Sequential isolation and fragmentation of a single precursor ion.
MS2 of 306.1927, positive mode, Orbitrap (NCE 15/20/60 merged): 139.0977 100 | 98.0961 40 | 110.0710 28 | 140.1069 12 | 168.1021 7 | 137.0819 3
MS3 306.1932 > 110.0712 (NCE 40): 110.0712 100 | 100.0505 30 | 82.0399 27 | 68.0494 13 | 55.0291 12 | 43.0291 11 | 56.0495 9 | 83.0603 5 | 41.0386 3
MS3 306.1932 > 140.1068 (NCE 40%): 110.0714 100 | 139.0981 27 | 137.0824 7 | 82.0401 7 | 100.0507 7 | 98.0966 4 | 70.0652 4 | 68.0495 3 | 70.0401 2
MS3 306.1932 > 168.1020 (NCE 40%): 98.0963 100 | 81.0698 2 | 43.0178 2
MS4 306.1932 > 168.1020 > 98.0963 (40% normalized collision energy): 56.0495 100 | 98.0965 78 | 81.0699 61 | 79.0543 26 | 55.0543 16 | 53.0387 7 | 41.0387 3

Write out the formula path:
C15H24N5O2+ -(C10H16N2O2)-> C5H8N3+
C15H24N5O2+ -(C7H10N4O)-> C8H14NO+
C15H24N5O2+ -(C6H10N4)-> C9H14NO2+ -(C3H2O2)-> C6H12N+
{"adduct": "[M+H]+", "formula": "C15H23N5O2", "smiles": "CC(=O)NC1(C(=O)N2CCC(c3ncn[nH]3)C2)CCCCC1"}
